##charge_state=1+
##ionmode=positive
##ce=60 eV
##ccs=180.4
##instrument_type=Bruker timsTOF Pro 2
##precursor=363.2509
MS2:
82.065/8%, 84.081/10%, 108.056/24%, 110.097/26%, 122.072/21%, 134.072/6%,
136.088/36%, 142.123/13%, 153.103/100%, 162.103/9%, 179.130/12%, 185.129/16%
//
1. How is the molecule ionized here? [M+H]+
2. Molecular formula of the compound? C18H30N6O2
3. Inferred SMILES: COCCN1CCC(NC(=O)N2CCCN(c3cccnn3)CC2)CC1
